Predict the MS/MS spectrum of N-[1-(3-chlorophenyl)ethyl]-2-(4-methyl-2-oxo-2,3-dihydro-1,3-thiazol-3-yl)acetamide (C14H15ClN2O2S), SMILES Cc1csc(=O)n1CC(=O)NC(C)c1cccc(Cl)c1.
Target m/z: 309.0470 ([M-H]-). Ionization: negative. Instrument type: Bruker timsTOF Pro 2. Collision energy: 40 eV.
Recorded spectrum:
114.0032 1.00 | 94.0291 0.70 | 128.0179 0.15 | 126.0027 0.06 | 73.0113 0.06 | 127.0081 0.03
